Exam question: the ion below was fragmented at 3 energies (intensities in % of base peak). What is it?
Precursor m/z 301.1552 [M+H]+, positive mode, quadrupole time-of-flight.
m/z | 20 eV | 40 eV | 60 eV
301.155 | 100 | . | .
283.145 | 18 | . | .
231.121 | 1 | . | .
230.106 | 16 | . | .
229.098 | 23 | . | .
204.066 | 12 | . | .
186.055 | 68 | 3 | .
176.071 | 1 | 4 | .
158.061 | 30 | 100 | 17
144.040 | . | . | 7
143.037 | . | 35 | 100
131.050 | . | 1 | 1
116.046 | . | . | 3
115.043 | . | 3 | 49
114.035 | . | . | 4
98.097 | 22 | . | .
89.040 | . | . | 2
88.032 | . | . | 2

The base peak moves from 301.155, C17H21N2O3+, at the lowest energy to 143.037, C9H5NO+, at the highest.
Formula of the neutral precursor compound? C17H20N2O3
Structure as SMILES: COc1nc(C(=O)N2CCOC(C)(C)C2)cc2ccccc12
